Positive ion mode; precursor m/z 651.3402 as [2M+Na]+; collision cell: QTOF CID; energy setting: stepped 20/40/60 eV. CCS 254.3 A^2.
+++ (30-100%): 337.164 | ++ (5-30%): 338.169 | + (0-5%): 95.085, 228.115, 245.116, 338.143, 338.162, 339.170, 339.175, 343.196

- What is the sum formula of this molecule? C17H22N4O2
- Best-matching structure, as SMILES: CC(C)(C)NC(=O)c1ccc(NCc2nnc(C3CC3)o2)cc1
